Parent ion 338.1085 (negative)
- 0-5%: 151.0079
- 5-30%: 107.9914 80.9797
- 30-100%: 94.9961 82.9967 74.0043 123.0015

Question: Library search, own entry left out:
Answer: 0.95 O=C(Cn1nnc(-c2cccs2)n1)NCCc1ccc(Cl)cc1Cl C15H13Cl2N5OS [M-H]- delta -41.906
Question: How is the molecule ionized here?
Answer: [M-H]-
Question: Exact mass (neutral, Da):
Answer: 339.1154
Question: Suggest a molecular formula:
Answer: C17H17N5OS
Question: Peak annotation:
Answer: 151.0079 C5H3N4S-; 82.9967 C4H3S-; 80.9797 C4HS-
Question: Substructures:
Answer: amide; benzene ring; thiophene
Question: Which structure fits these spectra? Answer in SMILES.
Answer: O=C(Cn1nnc(-c2cccs2)n1)NC1CCCc2ccccc21
Question: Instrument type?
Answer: Bruker timsTOF Pro 2
Question: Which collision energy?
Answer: 60 eV
Question: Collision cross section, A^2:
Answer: 184.6
